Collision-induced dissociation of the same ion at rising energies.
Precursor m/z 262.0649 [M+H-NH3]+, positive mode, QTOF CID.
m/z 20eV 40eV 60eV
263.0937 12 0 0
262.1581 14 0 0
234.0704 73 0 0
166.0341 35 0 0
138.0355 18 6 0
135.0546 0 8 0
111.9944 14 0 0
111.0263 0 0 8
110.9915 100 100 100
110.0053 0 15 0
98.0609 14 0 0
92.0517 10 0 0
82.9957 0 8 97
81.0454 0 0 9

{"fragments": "234.0704 C11H12N3OS+, 166.0341 C8H8NOS+, 138.0355 C7H8NS+, 110.9915 C5H3OS+, 110.0053 C5H4NS+, 82.9957 C4H3S+", "formula": "C12H14N4O2S", "smiles": "CC(Cn1cccn1)(NC(=O)c1ccsc1)C(N)=O"}
